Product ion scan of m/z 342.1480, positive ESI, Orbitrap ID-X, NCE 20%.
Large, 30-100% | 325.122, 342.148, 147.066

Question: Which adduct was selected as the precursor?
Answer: [M+H]+
Question: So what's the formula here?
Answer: C18H20ClN5
Question: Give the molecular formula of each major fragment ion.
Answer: 325.122 C18H18ClN4+, 147.066 C7H7N4+
Question: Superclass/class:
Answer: Benzylpiperidines
Question: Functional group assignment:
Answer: primary amine; benzene ring; piperidine; pyrimidine; aryl chloride
Question: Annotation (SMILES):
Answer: NC1(Cc2ccc(Cl)cc2)CCN(c2ncnc3[nH]ccc23)CC1
